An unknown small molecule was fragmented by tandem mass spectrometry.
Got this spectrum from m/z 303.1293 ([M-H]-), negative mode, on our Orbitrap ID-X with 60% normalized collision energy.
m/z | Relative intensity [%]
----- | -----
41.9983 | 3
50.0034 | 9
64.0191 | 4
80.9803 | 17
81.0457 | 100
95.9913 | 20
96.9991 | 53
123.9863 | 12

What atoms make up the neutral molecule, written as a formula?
C15H20N4OS
Any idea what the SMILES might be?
Cc1nccn1CC1CCN(C(=O)Nc2cccs2)CC1
